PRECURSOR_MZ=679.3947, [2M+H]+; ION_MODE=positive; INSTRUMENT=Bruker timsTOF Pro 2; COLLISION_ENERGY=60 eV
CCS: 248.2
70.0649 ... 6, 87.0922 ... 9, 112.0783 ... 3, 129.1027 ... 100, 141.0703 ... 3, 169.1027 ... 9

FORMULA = C20H25N3O2
DIAGNOSTIC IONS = 70.0649 = pyrrolinium (proline/pyrrolidine immonium)
SMILES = CC(=O)N1CCC(NC(=O)NC(C)Cc2ccc3ccccc3c2)C1
